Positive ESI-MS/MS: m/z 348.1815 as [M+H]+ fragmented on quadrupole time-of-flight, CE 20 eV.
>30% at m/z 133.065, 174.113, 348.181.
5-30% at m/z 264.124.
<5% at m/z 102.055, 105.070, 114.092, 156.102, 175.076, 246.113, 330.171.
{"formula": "C19H25NO5", "groups": "carboxylic acid; amide; benzene ring", "smiles": "C1COCCC1N(CCC(=O)O)C(=O)CC1OCCc2ccccc21", "name": "3-[2-(3,4-dihydro-1H-2-benzopyran-1-yl)-N-(oxan-4-yl)acetamido]propanoic acid"}
